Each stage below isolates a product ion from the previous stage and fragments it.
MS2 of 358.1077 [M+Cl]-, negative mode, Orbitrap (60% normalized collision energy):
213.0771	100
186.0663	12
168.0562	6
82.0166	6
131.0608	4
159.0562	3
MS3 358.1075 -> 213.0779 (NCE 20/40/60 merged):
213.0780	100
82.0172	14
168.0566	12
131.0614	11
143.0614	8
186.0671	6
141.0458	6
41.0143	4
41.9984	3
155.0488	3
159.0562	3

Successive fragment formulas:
C17H17ClN5O2- -(C6H8ClNO)-> C11H9N4O-
Question: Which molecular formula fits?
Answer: C17H17N5O2
Question: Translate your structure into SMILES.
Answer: Cc1noc(C)c1CN1CC(O)=C(c2nc3ccccc3[nH]2)C1=N
